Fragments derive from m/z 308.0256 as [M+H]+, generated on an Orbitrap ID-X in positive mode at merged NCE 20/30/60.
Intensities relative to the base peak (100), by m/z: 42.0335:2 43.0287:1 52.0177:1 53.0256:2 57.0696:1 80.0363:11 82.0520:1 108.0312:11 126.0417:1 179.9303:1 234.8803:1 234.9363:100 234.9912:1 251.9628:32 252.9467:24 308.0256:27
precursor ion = C9H15IN3O+
formula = C9H14IN3O
smiles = CCC(C)NC(=O)c1nn(C)cc1I
